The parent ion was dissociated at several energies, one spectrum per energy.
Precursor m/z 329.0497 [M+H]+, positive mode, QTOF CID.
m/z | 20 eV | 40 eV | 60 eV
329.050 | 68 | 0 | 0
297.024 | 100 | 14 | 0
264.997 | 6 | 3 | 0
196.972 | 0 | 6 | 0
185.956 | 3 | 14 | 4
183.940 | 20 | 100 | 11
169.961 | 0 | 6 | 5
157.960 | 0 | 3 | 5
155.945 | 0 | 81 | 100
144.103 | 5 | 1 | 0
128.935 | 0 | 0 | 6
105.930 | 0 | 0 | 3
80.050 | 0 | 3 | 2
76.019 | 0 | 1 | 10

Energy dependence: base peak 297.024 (C12H14BrN2O2+) at low CE -> 155.945 (C5H3BrN+) at high CE.
{"fragments": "297.024 C12H14BrN2O2+; 185.956 C6H5BrNO+; 183.940 C6H3BrNO+; 155.945 C5H3BrN+; 76.019 C5H2N+", "formula": "C13H17BrN2O3", "smiles": "Brc1cncc(C(=O)N2CC(OC)CC2COC)c1"}
